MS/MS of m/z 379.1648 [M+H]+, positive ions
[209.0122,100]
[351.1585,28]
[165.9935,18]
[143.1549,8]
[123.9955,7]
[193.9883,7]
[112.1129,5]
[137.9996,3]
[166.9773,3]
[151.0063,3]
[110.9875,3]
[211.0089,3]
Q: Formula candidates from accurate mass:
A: C17H23ClN6O2 (+1.1 ppm), C12H26ClF3N6S (-1.3 ppm), C16H24F2N2O6 (-7.2 ppm); 97 CHNOPSFCl formulas within 10 ppm
Q: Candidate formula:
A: C17H23ClN6O2
Q: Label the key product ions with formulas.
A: 143.1549 C8H19N2+, 112.1129 C7H14N+
Q: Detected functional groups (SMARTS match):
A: amide, methoxy, tertiary amine, benzene ring, piperidine, aryl chloride
Q: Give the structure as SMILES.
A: COc1cc(-n2cnnn2)c(Cl)cc1C(=O)N(C)CC1CCCN(C)C1
Q: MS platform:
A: Bruker timsTOF Pro 2
Q: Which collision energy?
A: 20/40/60 eV combined
Q: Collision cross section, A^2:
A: 194.6
